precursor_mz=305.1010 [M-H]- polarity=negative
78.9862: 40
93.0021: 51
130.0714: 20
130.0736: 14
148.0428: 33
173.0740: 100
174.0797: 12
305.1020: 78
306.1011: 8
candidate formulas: C12H20ClFN4S (+0.5 ppm), C9H21ClF2N4OS (-3.2 ppm), C12H22N2O3S2 (+3.6 ppm), C15H18F4S (+5.7 ppm); 48 CHNOPSFCl formulas within 10 ppm
formula: C12H22N2O3S2
fragments: 148.0428 C5H10NO2S-, 93.0021 C2H5O2S-, 78.9862 CH3O2S-
groups: sulfone, urea, thioether
name: 1-(1,1-dioxo-1lambda6-thian-3-yl)-3-[(2-methylthiolan-2-yl)methyl]urea
smiles: CC1(CNC(=O)NC2CCCS(=O)(=O)C2)CCCS1
instrument: Bruker timsTOF Pro 2
collision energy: 20/40/60 eV combined
ccs: 174.6
